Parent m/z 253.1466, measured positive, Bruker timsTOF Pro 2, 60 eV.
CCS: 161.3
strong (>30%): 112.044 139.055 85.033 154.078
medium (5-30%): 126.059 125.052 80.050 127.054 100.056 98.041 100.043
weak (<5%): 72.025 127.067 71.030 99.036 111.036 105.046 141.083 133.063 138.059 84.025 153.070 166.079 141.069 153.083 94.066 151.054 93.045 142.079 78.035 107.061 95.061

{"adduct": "[M+H]+", "neutral_mass": "252.1386", "precursor_ion": "C12H18FN4O+", "formula": "C12H17FN4O", "rdbe": "6", "smiles": "CCc1ncnc(N2CC(NC3COC3)C2)c1F"}
